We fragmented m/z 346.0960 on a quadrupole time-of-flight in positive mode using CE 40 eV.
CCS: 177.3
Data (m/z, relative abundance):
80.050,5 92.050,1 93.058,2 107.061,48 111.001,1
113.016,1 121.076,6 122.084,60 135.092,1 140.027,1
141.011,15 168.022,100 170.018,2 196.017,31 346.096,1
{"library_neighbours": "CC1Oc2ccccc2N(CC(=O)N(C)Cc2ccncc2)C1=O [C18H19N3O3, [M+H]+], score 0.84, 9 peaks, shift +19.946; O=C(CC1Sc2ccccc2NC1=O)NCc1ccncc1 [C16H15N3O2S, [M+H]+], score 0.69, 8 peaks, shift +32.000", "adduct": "[M+H]+", "formula": "C17H16ClN3O3", "fragments": "168.022 C8H7ClNO+, 122.084 C7H10N2+, 107.061 C6H7N2+", "smiles": "CN(Cc1ccncc1)C(=O)CN1C(=O)COc2ccc(Cl)cc21"}
